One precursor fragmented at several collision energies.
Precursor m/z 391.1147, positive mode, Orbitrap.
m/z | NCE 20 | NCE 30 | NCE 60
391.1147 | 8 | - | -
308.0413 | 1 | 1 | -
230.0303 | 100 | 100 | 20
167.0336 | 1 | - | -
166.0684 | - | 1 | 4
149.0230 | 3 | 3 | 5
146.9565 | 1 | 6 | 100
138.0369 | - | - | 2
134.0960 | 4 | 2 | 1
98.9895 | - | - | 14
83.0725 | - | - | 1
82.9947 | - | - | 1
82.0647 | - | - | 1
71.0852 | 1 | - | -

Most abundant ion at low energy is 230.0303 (C9H12NO2S2+); at high energy it is 146.9565 (C4H3O2S2+).
{"adduct": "[M+H]+", "formula": "C19H22N2O3S2", "smiles": "O=C(C1CCCCN1S(=O)(=O)c1cccs1)N1CCc2ccccc2C1"}
